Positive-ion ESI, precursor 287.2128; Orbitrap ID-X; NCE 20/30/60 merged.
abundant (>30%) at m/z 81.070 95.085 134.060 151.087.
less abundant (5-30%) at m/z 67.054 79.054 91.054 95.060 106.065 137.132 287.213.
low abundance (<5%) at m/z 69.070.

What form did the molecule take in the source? [M+H]+
Monoisotopic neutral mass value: 286.2045
Formula, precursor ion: C18H27N2O+
Which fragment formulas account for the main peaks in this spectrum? 151.087 C8H11N2O+; 134.060 C8H8NO+; 106.065 C7H8N+; 95.085 C7H11+; 81.070 C6H9+
Calculated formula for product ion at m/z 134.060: C8H8NO+
Fragment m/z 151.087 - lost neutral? C10H16
What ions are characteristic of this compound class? 91.054 = benzyl/tropylium
So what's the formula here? C18H26N2O
What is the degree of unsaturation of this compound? 7
What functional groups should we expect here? amide; secondary amine; benzene ring
Predicted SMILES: NC(=O)c1ccc(CNC2CCCCC23CCCC3)cc1
